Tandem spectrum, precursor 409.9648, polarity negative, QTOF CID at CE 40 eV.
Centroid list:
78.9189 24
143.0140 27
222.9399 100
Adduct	[M-H]-
Neutral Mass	410.9718
Formula	C17H9BrF3NO3
Rdbe	12
Groups	amide; benzene ring; trifluoromethyl; aryl bromide
Smiles	O=C(Nc1ccccc1C(F)(F)F)c1cc(=O)c2ccc(Br)cc2o1
